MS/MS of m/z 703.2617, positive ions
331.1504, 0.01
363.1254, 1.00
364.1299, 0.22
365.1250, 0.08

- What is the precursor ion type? [2M+Na]+
- Best-fit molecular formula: C18H20N4OS
- Degrees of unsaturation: 11
- Which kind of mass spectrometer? Bruker timsTOF Pro 2
- CE: 20/40/60 eV combined
- CCS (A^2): 257.9
